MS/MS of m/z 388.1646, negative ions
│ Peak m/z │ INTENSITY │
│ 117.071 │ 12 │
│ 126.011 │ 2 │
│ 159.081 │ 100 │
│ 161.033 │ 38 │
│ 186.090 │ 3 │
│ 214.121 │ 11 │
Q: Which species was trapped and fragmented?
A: [M-H]-
Q: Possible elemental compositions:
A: C21H22F3N3O (+1.0 ppm), C15H33ClNO6P (-3.9 ppm), C13H24ClN9O3 (+7.2 ppm), C13H32N3O6PS (-7.9 ppm); 86 CHNOPSFCl formulas within 10 ppm
Q: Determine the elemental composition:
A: C21H22F3N3O
Q: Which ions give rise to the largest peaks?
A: 161.033 C6H4F3N2-; 159.081 C11H11O-; 117.071 C9H9-
Q: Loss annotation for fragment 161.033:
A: C15H17NO
Q: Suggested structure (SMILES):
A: C1Cc2ccc(C(=O)NC3CCN(c4ccc(C(F)(F)F)cn4)CC3)cc2C1
Q: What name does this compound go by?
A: N-{1-[5-(trifluoromethyl)pyridin-2-yl]piperidin-4-yl}-2,3-dihydro-1H-indene-5-carboxamide
Q: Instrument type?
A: Bruker timsTOF Pro 2
Q: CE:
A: 60 eV
Q: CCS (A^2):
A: 202.9
